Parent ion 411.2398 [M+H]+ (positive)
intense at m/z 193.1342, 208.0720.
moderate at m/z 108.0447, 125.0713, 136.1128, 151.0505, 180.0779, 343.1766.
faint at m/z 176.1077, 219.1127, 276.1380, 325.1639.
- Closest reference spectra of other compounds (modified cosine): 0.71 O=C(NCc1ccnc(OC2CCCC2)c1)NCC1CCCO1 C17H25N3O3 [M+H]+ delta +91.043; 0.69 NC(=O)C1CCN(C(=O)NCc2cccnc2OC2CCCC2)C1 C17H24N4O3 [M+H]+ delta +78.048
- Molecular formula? C23H30N4O3
- How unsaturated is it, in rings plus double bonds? 11
- SMILES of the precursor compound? Cc1cc(C)c(NC(=O)CNC(=O)NCc2cccnc2OC2CCCC2)c(C)c1
- Which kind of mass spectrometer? Bruker timsTOF Pro 2
- Energy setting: 20 eV
- CCS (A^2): 289.6
